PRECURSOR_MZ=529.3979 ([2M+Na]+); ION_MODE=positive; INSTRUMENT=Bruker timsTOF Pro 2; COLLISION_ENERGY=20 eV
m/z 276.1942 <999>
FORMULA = C15H27NO2
